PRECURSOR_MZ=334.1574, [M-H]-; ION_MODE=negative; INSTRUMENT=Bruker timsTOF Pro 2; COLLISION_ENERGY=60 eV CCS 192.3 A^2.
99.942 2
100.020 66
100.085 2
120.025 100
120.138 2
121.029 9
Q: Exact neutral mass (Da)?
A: 335.1645
Q: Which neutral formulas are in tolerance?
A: C17H22FN3O3 (+0.5 ppm), C11H23FN7O2P (+3.5 ppm), C12H26ClN7S (-3.6 ppm); 35 CHNOPSFCl formulas within 10 ppm
Q: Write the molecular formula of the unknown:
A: C17H22FN3O3
Q: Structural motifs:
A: methoxy, nitrile, urea, benzene ring, morpholine, aryl fluoride
Q: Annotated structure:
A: COCC1CN(C(=O)NCc2ccc(C#N)c(F)c2)CC(C)(C)O1
